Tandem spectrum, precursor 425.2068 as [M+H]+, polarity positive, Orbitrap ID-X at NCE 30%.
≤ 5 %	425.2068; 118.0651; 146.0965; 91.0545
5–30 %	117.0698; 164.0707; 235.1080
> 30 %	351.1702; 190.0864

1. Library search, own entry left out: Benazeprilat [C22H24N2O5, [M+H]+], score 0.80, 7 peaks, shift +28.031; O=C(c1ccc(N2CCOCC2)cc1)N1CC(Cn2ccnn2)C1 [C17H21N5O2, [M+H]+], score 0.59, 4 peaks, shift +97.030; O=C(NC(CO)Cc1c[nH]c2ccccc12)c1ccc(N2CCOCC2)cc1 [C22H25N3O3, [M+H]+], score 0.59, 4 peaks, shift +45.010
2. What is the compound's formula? C24H28N2O5
3. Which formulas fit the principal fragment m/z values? 351.1702 C21H23N2O3+, 235.1080 C12H15N2O3+, 190.0864 C11H12NO2+, 164.0707 C9H10NO2+, 117.0698 C9H9+
4. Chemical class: Carboxylic acids and derivatives / Amino acids, peptides, and analogues
5. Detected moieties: carboxylic acid; ester; lactam; secondary amine; benzene ring
6. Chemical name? benazepril
7. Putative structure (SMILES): CCOC(=O)C(CCc1ccccc1)NC1CCc2ccccc2N(CC(=O)O)C1=O
